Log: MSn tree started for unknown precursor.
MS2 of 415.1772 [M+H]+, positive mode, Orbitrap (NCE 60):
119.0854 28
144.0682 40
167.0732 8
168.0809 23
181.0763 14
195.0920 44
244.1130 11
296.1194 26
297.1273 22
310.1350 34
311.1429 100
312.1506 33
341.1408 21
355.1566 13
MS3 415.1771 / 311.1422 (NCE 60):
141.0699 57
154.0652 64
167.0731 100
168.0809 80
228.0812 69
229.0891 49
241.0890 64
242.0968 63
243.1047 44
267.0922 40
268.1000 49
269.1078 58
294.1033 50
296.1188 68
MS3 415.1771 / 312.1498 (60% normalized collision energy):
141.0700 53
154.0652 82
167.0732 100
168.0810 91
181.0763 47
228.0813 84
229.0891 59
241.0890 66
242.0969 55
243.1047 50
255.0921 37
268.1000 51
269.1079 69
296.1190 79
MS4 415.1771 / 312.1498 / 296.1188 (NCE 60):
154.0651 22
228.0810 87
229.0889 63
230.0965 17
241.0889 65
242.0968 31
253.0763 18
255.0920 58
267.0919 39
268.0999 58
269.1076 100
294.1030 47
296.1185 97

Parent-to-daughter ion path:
C24H23N4O3+, minus C3H5NO3 gives C21H18N3+, minus CH4 gives C20H14N3+
Give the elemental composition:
C24H22N4O3
SMILES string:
O=C(O)CCc1ccc(-c2ccc(-n3ccnc3)cc2)n1-c1ccc(C(N)=O)cc1C
